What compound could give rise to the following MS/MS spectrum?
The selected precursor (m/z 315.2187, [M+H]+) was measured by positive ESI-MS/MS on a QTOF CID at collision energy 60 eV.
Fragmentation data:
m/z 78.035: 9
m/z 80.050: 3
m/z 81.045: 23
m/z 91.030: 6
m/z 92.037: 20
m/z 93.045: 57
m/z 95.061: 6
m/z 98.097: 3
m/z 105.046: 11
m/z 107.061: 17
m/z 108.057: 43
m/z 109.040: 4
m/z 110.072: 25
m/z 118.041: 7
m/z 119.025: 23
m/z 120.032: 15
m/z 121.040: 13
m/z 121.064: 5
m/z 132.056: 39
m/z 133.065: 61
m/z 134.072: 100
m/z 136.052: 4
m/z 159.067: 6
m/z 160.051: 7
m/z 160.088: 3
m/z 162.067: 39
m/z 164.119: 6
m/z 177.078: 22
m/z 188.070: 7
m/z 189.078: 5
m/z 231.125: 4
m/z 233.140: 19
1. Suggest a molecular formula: C18H26N4O
2. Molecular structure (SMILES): Cc1nnc2ccc(C(=O)N(CC(C)C)C3CCCCC3)cn12
